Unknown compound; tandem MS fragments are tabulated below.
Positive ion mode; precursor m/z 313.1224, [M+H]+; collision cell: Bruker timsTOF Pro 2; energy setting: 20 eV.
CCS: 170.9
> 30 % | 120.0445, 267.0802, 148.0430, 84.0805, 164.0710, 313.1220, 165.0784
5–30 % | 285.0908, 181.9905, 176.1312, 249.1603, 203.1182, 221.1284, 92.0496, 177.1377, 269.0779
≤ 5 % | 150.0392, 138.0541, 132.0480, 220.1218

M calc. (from [M+H]+): 313.1224 - 1.0073 = 312.1151 Da
49 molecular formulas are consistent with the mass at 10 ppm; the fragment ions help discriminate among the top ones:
C13H18FN4O2P -0.1 ppm, 61%
C14H18ClFN4O -0.6 ppm, 51%
C12H14F2N6O2 +1.6 ppm, 78%
C14H20N2O4S +2.4 ppm, 85%
C15H13FN6O +5.2 ppm, 54%
For C14H20N2O4S, m/z 181.9905 corresponds to C7H4NO3S+; C12H14F2N6O2 offers no such fragment.
Scoring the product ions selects C14H20N2O4S (mass error +2.4 ppm, RDBE 6).
Peak-by-peak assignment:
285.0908 C12H17N2O4S+, loss of ethylene (C2H4)
267.0802 C12H15N2O3S+, loss of ethanol (C2H6O)
181.9905 C7H4NO3S+, loss of C7H17NO
165.0784 C9H11NO2+, loss of C5H10NO2S
164.0710 C9H10NO2+, loss of C5H11NO2S
148.0430 C5H10NO2S+, loss of C9H11NO2
120.0445 C7H6NO+, loss of C7H15NO3S
92.0496 C6H6N+, loss of C8H15NO4S
84.0805 C5H10N+, loss of C9H11NO4S; tetrahydropyridinium (piperidine type)
Bond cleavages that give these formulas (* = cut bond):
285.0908 *OC(=O)c1cccc(NS(=O)(=O)N2CCCCC2)c1
267.0802 *C(=O)c1cccc(NS(=O)(=O)N2CCCCC2)c1
181.9905 *C(=O)c1cccc(NS(*)(=O)=O)c1
165.0784 *Nc1cccc(C(=O)OCC)c1
Spectrum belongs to ethyl 3-[(piperidine-1-sulfonyl)amino]benzoate (C14H20N2O4S); structure given as CCOC(=O)c1cccc(NS(=O)(=O)N2CCCCC2)c1.
